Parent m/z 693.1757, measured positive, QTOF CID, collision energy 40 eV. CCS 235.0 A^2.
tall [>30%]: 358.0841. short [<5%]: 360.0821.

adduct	[2M+Na]+
formula	C15H17N3O4S
